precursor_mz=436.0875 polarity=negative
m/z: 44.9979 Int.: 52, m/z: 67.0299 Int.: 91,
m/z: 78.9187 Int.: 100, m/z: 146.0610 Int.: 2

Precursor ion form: [M+HCOO]-. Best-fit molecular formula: C18H22BrN3O2. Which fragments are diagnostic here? 78.9187 = bromide. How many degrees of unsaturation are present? 9. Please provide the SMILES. C1C(Cn2ccnc2)CC(O)C1NC(=O)CCc1cccc(Br)c1. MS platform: Orbitrap ID-X. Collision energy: NCE 60%.
